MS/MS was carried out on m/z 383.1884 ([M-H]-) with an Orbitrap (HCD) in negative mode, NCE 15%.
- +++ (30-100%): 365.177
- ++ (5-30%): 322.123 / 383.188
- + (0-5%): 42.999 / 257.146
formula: C19H25BN4O4
smiles: CC(C)CC(NC(=O)C(Cc1ccccc1)NC(=O)c1cnccn1)B(O)O
name: Bortezomib
